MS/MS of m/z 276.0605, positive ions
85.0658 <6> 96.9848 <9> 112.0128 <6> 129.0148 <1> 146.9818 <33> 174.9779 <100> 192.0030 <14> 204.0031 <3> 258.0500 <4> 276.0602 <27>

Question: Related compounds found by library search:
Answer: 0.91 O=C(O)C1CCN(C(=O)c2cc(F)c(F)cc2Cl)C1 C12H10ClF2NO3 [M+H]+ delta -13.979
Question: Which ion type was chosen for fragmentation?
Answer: [M+H]+
Question: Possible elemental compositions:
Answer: C12H12ClF2NO2 (+2.8 ppm), C12H15ClFNOS (-5.3 ppm), C14H11FNO2P (+7.6 ppm); 39 CHNOPSFCl formulas within 10 ppm
Question: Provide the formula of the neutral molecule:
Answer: C12H12ClF2NO2
Question: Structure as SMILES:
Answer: O=C(NCC1CCCO1)c1cc(F)c(F)cc1Cl
Question: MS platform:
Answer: Bruker timsTOF Pro 2
Question: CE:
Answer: 20/40/60 eV combined
Question: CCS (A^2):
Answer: 153.7
